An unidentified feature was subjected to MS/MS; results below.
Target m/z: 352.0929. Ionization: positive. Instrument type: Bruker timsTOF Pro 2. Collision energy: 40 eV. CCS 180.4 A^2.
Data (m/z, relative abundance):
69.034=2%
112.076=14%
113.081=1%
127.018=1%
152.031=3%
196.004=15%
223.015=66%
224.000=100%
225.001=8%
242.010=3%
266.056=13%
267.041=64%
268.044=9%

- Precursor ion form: [M+H]+
- What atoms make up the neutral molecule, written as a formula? C16H15F2N3O2S
- SMILES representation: CC1(C)C(=O)NCCN1C(=O)c1csc(-c2ccc(F)c(F)c2)n1
